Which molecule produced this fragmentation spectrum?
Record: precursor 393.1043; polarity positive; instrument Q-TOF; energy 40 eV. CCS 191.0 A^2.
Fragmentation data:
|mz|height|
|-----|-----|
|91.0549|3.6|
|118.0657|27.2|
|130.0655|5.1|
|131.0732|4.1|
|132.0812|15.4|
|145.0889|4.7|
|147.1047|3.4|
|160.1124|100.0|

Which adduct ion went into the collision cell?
[M+H]+
Elemental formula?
C19H21ClN2O3S
Best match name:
N-(2-chloro-5-methanesulfonylphenyl)-2-(2-methyl-1,2,3,4-tetrahydroquinolin-1-yl)acetamide
What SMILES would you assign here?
CC1CCc2ccccc2N1CC(=O)Nc1cc(S(C)(=O)=O)ccc1Cl
